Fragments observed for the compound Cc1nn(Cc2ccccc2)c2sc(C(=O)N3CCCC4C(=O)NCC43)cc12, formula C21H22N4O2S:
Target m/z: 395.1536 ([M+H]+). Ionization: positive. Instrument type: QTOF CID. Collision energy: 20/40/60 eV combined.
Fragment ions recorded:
91.055 (903, C7H7+), 124.076 (30, C7H10NO+), 139.088 (47, C7H11N2O+), 165.013 (144, C7H5N2OS+), 167.083 (108, C8H11N2O2+), 229.080 (249, C13H13N2S+), 395.155 (999, C21H23N4O2S+)
